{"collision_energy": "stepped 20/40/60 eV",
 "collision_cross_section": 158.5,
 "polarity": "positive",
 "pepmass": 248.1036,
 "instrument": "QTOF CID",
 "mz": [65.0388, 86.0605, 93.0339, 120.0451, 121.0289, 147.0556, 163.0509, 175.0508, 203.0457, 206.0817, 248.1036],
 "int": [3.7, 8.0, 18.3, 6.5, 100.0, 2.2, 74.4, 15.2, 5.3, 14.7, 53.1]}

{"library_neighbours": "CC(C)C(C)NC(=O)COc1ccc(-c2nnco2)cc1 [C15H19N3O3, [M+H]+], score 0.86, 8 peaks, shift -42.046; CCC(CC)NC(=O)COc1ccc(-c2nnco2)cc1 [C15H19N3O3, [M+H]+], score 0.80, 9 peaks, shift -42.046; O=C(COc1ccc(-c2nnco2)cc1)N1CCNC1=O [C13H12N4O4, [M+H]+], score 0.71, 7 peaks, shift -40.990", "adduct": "[M+H]+", "formula": "C12H13N3O3", "smiles": "C(Oc1ccc(-c2nnco2)cc1)C(=O)NCC", "name": "N-ethyl-2-[4-(1,3,4-oxadiazol-2-yl)phenoxy]acetamide"}
